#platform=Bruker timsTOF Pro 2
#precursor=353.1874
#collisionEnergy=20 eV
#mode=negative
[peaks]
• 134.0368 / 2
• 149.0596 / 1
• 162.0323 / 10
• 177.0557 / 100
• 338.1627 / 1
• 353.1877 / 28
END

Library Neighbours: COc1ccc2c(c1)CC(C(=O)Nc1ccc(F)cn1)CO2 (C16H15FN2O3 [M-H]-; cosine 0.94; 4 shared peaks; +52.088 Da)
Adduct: [M-H]-
Formula: C21H26N2O3
Smiles: COc1ccc2c(c1)CC(C(=O)Nc1ccc(CCN(C)C)cc1)CO2
